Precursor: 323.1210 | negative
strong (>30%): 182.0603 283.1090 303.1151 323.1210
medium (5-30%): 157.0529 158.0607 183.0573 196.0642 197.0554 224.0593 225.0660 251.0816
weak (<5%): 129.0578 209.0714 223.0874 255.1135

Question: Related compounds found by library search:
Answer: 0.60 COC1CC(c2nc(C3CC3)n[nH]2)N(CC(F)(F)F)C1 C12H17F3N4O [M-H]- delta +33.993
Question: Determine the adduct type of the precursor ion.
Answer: [M-H]-
Question: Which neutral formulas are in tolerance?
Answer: C16H18F2N2O3 (-0.8 ppm), C18H22ClFO2 (-3.0 ppm), C11H21FN4O4S (+4.7 ppm), C14H20N4O3S (+8.2 ppm), C9H21FN8S2 (-9.8 ppm); 52 CHNOPSFCl formulas within 10 ppm
Question: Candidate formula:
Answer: C16H18F2N2O3
Question: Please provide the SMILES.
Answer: COCCN(CC(F)F)C(=O)c1cnc2c(C)cccc2c1O
Question: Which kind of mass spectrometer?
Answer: Bruker timsTOF Pro 2
Question: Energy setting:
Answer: 20/40/60 eV combined
Question: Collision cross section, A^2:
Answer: 182.9
